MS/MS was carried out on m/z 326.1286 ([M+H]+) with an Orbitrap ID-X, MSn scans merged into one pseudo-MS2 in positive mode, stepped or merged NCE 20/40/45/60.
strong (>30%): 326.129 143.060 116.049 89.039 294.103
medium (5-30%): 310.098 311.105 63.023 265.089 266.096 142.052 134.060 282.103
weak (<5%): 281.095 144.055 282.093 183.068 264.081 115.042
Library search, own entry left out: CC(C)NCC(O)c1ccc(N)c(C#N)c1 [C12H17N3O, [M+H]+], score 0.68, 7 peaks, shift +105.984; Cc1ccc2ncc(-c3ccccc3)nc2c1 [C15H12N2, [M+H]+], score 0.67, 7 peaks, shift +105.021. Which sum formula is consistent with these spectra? C21H15N3O. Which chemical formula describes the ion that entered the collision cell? C21H16N3O+. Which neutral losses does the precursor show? CH3 (a methyl radical) to 311.105, CH4O (methanol) to 294.103. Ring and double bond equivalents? 16. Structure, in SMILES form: COc1ccc2ccccc2c1-c1nnc2ccc3ccccc3n12.
